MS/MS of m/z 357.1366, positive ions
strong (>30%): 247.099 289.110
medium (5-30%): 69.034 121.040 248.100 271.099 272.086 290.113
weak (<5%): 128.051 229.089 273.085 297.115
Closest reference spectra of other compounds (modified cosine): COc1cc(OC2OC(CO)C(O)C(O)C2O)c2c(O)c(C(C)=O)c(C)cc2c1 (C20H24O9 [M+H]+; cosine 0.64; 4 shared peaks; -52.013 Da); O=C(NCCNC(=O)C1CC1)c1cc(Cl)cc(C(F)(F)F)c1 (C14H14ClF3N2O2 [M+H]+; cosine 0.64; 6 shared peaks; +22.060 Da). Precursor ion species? [M+H]+. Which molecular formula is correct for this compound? C18H17FN4O3. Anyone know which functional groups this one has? amide; benzene ring; pyridine; aryl fluoride. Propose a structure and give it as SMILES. CC(=O)Nc1cc(NC(=O)c2ccnc(NC(=O)C3CC3)c2)ccc1F. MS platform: Bruker timsTOF Pro 2. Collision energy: 40 eV. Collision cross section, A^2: 179.3.
